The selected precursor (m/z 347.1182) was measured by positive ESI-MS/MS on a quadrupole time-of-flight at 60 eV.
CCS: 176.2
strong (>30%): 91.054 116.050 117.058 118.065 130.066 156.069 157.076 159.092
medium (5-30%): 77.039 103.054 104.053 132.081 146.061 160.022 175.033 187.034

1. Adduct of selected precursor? [M+H]+
2. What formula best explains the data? C16H18N4O3S
3. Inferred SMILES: Cc1ccccc1-n1ccnc1S(=O)(=O)Cc1noc(C(C)C)n1
